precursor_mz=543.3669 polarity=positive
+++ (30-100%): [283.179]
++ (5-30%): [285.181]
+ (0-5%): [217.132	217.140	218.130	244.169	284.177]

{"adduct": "[2M+Na]+", "neutral_mass": "260.1889", "formula": "C16H24N2O", "fragments": "283.179 C16H24N2NaO+; 217.132 C13H17N2O+", "groups": "amide; primary amine; benzene ring", "smiles": "CC(C)c1ccc(C(=O)NC2CCC(N)CC2)cc1", "instrument": "Bruker timsTOF Pro 2", "collision_energy": "stepped 20/40/60 eV"}
